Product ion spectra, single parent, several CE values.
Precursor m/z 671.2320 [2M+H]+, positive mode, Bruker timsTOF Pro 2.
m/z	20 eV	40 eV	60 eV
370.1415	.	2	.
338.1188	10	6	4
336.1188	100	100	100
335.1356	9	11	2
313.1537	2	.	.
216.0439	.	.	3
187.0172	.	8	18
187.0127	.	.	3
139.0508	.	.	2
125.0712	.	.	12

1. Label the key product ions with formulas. 336.1188 C13H20F2N3O3S+, 187.0172 C6H7N2O3S+, 125.0712 C6H9N2O+
2. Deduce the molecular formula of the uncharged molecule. C13H19F2N3O3S
3. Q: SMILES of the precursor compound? O=S(=O)(NCC1CCCCC1(F)F)c1cnn2c1OCCC2
